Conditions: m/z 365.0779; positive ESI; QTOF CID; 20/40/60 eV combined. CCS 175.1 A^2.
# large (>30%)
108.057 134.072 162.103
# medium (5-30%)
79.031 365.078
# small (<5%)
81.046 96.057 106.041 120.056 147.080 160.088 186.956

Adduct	[M+H]+
Formula	C16H18BrFN4
Smiles	c1ccnc(N2CCC(NCc3cc(Br)ccc3F)CC2)n1
